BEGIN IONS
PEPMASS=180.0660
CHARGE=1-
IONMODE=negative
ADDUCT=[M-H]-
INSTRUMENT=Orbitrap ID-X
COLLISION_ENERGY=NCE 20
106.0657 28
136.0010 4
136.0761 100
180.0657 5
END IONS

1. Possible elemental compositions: C4H12ClN5O (+1.3 ppm), C7H13F2NS (-2.2 ppm), C9H11NO3 (-3.4 ppm)
2. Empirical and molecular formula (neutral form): C9H11NO3
3. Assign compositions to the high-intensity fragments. 136.0761 C8H10NO-; 106.0657 C7H8N-
4. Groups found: carboxylic acid, nitrile
5. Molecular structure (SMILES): C1COCCC12CC2(C#N)C(=O)O
